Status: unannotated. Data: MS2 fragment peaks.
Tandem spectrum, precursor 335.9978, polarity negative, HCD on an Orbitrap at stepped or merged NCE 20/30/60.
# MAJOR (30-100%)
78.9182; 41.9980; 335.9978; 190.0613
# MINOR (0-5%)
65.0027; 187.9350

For [M-H]- the neutral molecule weighs 335.9978 + 1.0073 = 337.0051.
Allowing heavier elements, C13H12BrN3O3 fits at -3.3 ppm (RDBE 9).
Peak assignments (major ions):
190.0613 C9H8N3O2-, loss of C4H3BrO
78.9182 Br-, loss of C13H11N3O3; bromide
65.0027 C4HO-, loss of C9H10BrN3O2
41.9980 CNO-, loss of C12H11BrN2O2; cyanate
We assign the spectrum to N-(2-{[(5-bromofuran-2-yl)carbonyl]amino}ethyl)pyridine-3-carboxamide, formula C13H12BrN3O3, SMILES O=C(NCCNC(=O)c1ccc(Br)o1)c1cccnc1.
Remember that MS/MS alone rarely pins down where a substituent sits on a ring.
